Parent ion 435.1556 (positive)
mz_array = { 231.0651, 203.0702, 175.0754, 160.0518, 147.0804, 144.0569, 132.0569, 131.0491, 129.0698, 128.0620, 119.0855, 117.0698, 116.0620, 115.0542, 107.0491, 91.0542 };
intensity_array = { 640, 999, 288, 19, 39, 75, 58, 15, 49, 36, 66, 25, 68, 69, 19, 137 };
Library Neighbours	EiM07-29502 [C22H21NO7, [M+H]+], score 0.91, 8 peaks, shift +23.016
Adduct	[M+H]+
Neutral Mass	434.1478
Formula	C24H22N2O6
Groups	carboxylic acid, amide, phenol, benzene ring, indole
Smiles	Cc1cc(O)c2c(C)c(CC(=O)NC(Cc3c[nH]c4ccccc34)C(=O)O)c(=O)oc2c1
Instrument	Orbitrap ID-X, MSn scans merged into one pseudo-MS2
Collision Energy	stepped or merged NCE 15/20/40/60
